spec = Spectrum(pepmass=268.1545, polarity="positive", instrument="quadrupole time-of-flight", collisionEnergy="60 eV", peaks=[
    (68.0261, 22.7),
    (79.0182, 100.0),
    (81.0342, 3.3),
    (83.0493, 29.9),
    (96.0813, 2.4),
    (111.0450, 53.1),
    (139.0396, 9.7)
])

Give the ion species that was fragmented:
[M+H]+
Best-fit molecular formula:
C14H21NO4
State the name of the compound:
methyl 5-{[3-(methoxymethyl)piperidin-1-yl]methyl}furan-2-carboxylate
Translate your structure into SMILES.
COCC1CCCN(Cc2ccc(C(=O)OC)o2)C1
